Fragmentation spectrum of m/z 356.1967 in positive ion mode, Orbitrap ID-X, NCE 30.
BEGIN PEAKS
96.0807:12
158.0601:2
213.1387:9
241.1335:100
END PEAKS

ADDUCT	[M+H]+
FORMULA	C20H25N3O3
FRAGMENTS	241.1335 C15H17N2O+; 213.1387 C14H17N2+; 96.0807 C6H10N+
SMILES	C1CCN(Cc2cc(-c3ccccc3)no2)C(C(=O)N2CCOCC2)C1
